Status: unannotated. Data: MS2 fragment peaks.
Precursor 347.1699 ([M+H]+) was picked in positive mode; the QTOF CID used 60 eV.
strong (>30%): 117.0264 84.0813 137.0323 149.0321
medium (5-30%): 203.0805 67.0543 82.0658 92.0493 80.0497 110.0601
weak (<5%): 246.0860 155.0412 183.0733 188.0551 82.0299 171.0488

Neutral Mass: 346.1617
Precursor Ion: C15H22F3N4O2+
Fragments: 149.0321 C5H4F3N2+, 137.0323 C4H4F3N2+, 117.0264 C4H3F2N2+, 84.0813 C5H10N+, 67.0543 C5H7+
Diagnostic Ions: 84.0813 = tetrahydropyridinium (piperidine type)
Formula: C15H21F3N4O2
Groups: urea; piperidine; pyrazole; trifluoromethyl
Smiles: O=C(NC1CCCOC1)N1CCC(n2ccc(C(F)(F)F)n2)CC1
